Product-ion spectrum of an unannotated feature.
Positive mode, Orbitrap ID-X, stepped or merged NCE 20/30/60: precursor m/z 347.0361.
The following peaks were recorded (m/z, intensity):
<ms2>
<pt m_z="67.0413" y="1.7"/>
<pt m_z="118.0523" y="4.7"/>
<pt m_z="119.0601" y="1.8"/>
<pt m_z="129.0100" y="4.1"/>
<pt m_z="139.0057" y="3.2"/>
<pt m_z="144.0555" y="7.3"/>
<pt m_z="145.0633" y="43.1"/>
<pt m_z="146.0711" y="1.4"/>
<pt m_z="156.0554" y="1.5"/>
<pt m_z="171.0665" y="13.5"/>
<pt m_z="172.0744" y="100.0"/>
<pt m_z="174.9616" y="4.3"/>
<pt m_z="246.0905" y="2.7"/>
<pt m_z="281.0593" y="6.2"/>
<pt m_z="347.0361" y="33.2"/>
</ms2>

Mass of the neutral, [M+H]+ basis: 347.0361 - 1.0073 = 346.0288 Da
Elemental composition C15H11ClN4O2S (-0.9 ppm, RDBE 12), picked from 69 formulas within 5 ppm.
Fragment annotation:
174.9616 C6H4ClO2S+, loss of C9H8N4
172.0744 C9H8N4+, loss of C6H4ClO2S
171.0665 C9H7N4+, loss of C6H5ClO2S
Taken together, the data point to O=S(=O)(Nc1ccc(-c2cncnc2)cn1)c1cccc(Cl)c1 (C15H11ClN4O2S).
